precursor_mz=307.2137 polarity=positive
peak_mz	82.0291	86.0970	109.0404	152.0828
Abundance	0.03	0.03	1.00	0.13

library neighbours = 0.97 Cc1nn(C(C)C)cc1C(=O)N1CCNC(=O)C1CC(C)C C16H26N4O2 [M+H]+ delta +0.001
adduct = [M+NH4]+
neutral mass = 289.1790
formula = C16H23N3O2
fragments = 109.0404 C5H5N2O+; 86.0970 C5H12N+
groups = amide; secondary amine; aniline nitrogen; benzene ring; morpholine; pyrrolidine
smiles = CN(C(=O)c1ccccc1N1CCOCC1)C1CCNC1
instrument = Bruker timsTOF Pro 2
collision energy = 60 eV
ccs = 176.5
